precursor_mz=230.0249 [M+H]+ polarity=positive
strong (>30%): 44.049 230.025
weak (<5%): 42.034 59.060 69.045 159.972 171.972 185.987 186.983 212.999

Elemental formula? C9H9Cl2N3. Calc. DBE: 6. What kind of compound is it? Benzenoids > Benzene and substituted derivatives > Halobenzenes. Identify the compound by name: clonidine. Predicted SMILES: Clc1cccc(Cl)c1NC1=NCCN1. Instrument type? Orbitrap ID-X. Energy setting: NCE 20/60 merged.
